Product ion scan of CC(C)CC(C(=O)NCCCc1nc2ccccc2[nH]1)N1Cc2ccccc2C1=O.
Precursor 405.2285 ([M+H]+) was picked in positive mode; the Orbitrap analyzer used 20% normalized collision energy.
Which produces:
405.2286	1000 "C24H29N4O2+"
202.1222	314 "C13H16NO+"
230.1171	106 "C14H16NO2+"
387.2178	48 "C24H27N4O+"
